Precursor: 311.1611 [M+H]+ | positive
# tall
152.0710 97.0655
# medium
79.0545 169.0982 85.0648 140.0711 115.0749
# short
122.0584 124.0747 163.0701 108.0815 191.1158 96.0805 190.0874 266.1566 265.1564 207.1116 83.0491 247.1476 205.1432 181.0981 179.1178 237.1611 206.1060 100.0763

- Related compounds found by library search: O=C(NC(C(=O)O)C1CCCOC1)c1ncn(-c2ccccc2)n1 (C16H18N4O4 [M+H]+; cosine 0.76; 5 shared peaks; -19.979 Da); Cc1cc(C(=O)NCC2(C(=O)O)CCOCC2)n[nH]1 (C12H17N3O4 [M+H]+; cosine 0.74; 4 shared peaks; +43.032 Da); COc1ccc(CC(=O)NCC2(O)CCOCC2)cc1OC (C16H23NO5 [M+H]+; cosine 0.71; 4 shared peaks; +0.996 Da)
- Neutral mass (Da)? 310.1529
- Possible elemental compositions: C16H18N6O (-1.2 ppm), C15H22N2O5 (+3.1 ppm), C18H27ClS (+5.2 ppm), C9H23N6O4P (+6.4 ppm); 30 CHNOPSFCl formulas within 10 ppm
- Molecular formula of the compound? C15H22N2O5
- Rings/DBs: 6
- Which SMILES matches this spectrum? c1c(C(=O)NC(C(=O)O)C2CCCOC2)noc1C(C)(C)C
- Instrument: Bruker timsTOF Pro 2
- Collision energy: 40 eV
- CCS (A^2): 175.2
